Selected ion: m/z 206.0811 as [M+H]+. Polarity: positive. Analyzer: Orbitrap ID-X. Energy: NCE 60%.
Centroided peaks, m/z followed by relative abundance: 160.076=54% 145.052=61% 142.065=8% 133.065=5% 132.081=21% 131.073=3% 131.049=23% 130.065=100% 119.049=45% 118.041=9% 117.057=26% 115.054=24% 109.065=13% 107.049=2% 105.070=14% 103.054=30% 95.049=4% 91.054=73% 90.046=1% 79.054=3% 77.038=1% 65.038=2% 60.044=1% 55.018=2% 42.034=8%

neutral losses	CH2O2 (formic acid (or H2O + CO)) to 160.076
formula	C11H11NO3
groups	carboxylic acid, lactam, benzene ring
smiles	O=C(O)CN1CCc2ccccc2C1=O
